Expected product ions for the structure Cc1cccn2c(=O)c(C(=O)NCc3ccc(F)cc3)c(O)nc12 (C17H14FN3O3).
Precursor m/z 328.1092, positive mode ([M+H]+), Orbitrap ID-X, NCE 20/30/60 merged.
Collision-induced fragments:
0-5%: m/z 109.0446 [C7H6F+]
5-30%: m/z 328.1093 [C17H15FN3O3+]
30-100%: m/z 135.0551 [C7H7N2O+]; 203.0450 [C10H7N2O3+]; 110.0599
